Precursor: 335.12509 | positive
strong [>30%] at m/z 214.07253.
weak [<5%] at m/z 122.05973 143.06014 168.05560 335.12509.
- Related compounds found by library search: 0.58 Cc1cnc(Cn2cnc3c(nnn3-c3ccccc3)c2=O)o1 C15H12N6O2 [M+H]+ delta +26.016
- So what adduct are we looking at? [M+H]+
- Give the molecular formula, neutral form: C17H14N6O2
- Determine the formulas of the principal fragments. 214.07253 C10H8N5O+, 122.05973 C7H8NO+
- Which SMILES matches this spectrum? c1cccc(-n2nnc3c(=O)n(Cc4cnoc4C4CC4)cnc32)c1
- Instrument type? Orbitrap ID-X
- Collision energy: 20% (normalized)
